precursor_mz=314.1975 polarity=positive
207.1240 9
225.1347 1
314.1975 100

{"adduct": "[M+H]+", "neutral_mass": "313.1903", "formula": "C17H23N5O", "fragments": "207.1240 C10H15N4O+", "smiles": "CCCCN(C)c1ncc(C(=O)NCc2ccccc2)c(N)n1", "name": "4-AMINO-N-BENZYL-2-[BUTYL(METHYL)AMINO]PYRIMIDINE-5-CARBOXAMIDE", "instrument": "Orbitrap ID-X", "collision_energy": "NCE 20%"}
